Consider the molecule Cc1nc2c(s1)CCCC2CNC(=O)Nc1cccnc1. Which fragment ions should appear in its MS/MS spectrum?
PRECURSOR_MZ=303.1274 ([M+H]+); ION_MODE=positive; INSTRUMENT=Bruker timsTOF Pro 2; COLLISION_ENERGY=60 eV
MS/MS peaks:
  Ion m/z    height       Ion
  66.0339         3    C4H4N+
  77.0389         2
  78.0342        12    C5H4N+
  79.0554         4
  81.0702         9
  85.0108         2
  91.0548        30
  93.0453         6   C5H5N2+
  94.0285         4   C5H4NO+
  97.0111        16    C5H5S+
 108.0810         3
 121.0405       100  C6H5N2O+
 125.0426        12    C7H9S+
 126.0378         6   C6H8NS+
 132.0810         2
 150.0380         5   C8H8NS+
 154.0687         4  C8H12NS+
 166.0691        11  C9H12NS+
CCS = 172.0
